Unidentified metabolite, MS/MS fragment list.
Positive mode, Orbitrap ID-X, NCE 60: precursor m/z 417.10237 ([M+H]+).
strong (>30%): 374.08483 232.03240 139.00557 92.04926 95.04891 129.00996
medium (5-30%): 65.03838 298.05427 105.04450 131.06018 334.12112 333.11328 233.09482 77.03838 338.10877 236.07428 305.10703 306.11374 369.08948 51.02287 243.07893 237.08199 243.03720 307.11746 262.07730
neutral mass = 416.0953
precursor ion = C22H15ClFN6+
diagnostic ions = 77.03838 = phenyl
formula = C22H14ClFN6
smiles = Fc1ccccc1-c1c(-c2nnnn2-c2ccccc2)cnn1-c1cccc(Cl)c1
